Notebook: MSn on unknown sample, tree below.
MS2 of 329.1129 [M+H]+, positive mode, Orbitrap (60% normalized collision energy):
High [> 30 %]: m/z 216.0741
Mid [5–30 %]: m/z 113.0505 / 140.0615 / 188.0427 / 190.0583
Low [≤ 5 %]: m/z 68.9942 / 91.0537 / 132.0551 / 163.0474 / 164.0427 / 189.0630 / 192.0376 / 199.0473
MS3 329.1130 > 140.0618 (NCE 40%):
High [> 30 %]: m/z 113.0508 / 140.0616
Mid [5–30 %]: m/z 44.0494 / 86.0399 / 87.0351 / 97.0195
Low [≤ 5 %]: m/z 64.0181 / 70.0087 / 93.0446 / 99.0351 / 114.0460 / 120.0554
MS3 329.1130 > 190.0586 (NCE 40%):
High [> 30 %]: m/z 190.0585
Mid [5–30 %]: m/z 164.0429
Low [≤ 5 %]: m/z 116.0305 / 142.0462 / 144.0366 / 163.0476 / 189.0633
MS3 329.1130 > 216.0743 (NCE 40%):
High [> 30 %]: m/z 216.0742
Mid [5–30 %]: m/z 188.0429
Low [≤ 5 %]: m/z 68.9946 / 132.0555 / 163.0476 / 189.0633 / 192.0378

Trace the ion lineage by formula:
C13H13F4N6+ -(C7H6F3N3)-> C6H7FN3+
C13H13F4N6+ -(C6H6FN3)-> C7H7F3N3+
C13H13F4N6+ -(C4H4FN3)-> C9H9F3N3+
Molecular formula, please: C13H12F4N6. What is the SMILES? n1cncc(F)c1N1CCN(c2ccc(C(F)(F)F)nn2)CC1.
